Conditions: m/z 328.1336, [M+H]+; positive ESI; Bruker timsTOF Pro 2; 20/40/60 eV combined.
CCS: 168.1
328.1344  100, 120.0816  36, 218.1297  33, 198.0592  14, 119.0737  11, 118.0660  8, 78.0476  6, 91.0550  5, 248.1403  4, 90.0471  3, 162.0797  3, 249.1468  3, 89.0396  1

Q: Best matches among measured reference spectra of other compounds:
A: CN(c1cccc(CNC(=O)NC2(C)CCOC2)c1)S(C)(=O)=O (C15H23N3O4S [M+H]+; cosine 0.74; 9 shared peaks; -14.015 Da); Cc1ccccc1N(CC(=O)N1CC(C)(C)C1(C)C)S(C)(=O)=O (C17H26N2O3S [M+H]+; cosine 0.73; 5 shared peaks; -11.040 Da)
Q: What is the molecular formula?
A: C14H21N3O4S
Q: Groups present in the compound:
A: aniline nitrogen, sulfonamide, urea, benzene ring
Q: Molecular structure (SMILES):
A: CC1(NC(=O)NCc2cccc(N(C)S(C)(=O)=O)c2)COC1
